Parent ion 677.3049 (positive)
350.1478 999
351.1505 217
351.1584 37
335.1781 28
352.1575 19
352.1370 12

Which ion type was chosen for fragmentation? [2M+Na]+
How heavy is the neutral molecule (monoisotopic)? 327.1583
Anyone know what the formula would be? C18H21N3O3
Double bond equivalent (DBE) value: 10
MS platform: Bruker timsTOF Pro 2
Energy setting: 20 eV
CCS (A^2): 262.4
